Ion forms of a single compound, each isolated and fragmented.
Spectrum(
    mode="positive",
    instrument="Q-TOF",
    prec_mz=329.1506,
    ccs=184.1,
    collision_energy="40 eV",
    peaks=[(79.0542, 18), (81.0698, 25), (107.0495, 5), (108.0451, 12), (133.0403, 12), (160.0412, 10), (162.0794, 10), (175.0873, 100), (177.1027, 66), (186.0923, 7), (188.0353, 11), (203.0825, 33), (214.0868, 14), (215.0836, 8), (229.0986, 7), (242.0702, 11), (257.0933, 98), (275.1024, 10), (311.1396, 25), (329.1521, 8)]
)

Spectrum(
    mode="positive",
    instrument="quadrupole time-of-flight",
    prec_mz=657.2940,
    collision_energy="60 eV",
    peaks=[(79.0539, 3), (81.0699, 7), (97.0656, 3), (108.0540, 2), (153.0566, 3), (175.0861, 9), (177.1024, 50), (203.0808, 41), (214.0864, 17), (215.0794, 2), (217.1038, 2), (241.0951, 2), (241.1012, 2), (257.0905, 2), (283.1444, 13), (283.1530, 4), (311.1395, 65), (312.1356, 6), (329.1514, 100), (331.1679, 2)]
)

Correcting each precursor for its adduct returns 328.1433 from 329.1506 as [M+H]+; 328.1434 from 657.2940 as [2M+H]+.
formula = C18H20N2O4
fragments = from the [M+H]+ precursor, 311.1396 C18H19N2O3+; 257.0933 C14H13N2O3+; 203.0825 C11H11N2O2+; 177.1027 C10H13N2O+; 175.0873 C10H11N2O+
smiles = CC(C)c1nc2cc(NC(=O)C3CC=CCC3C(=O)O)ccc2o1
